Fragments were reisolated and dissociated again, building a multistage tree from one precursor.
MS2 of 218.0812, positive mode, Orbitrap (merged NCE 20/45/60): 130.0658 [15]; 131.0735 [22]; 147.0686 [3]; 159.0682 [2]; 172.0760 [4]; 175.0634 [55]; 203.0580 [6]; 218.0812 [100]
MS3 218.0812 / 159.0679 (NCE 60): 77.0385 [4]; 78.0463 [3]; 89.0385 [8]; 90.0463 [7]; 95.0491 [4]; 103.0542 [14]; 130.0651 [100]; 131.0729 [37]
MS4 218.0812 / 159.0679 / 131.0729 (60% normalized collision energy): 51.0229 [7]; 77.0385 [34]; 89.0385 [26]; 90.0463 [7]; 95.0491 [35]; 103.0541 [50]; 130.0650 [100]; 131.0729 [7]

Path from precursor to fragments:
C12H12NO3+, minus C2H3O2 gives C10H9NO+, minus CO gives C9H9N+
What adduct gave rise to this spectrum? [M+H]+. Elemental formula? C12H11NO3. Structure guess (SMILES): COc1ccc2nc(C)cc(C(=O)O)c2c1. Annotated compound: 6-methoxy-2-methylquinoline-4-carboxylic acid.
